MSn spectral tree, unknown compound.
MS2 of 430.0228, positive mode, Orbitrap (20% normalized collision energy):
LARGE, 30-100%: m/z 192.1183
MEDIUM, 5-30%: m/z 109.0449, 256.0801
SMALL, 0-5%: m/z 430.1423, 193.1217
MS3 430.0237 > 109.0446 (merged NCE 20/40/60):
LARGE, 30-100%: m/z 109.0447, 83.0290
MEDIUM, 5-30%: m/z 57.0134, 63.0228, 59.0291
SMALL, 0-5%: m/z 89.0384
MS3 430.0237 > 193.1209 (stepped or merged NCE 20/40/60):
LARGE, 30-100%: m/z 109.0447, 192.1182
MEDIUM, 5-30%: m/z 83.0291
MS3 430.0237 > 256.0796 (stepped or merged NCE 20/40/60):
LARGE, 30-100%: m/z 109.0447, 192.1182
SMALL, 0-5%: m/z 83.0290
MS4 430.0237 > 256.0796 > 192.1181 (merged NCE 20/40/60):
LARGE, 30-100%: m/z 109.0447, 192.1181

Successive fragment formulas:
C16H18BrFN3O3S+ -(C9H12BrN3O3S)-> C7H6F+
Q: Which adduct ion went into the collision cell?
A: [M+H]+
Q: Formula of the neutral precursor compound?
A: C16H17BrFN3O3S
Q: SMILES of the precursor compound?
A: O=S(=O)(Cc1ccc(F)cc1)N1CCCC(Oc2ncc(Br)cn2)C1
